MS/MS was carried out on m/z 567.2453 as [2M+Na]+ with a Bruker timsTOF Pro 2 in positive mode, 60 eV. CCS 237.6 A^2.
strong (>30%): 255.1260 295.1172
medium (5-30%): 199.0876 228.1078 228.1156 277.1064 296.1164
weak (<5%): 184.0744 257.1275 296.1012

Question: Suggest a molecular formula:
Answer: C14H16N4O2
Question: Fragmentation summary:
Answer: 295.1172 C14H16N4NaO2+, 277.1064 C14H14N4NaO+, 255.1260 C14H15N4O+, 184.0744 C10H11NNaO+
Question: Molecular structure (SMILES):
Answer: n1(C)cnc(C(=O)N2CCC(C)c3cccc(O)c32)n1
